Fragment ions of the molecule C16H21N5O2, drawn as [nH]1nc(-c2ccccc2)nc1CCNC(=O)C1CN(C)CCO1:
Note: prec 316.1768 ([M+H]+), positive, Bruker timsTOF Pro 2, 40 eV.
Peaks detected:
100.076 999 C5H10NO+
172.087 532 C10H10N3+
70.065 174 C4H8N+
189.114 172 C10H13N4+
160.087 95 C9H10N3+
72.081 75 C4H10N+
